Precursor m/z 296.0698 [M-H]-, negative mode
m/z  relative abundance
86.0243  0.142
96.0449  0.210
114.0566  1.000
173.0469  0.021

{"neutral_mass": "297.0768", "candidate_formulas": "C13H16FN3S2 (+0.4 ppm), C14H16ClNO4 (+1.0 ppm), C16H7N7 (+2.6 ppm); 45 CHNOPSFCl formulas within 10 ppm", "formula": "C14H16ClNO4", "fragments": "114.0566 C5H8NO2-, 96.0449 C5H6NO-, 86.0243 C3H4NO2-", "smiles": "N(C(=O)Cc1ccc(OC)cc1Cl)C1(C(=O)O)CCC1", "instrument": "Bruker timsTOF Pro 2", "collision_energy": "40 eV", "ccs": "174.8"}
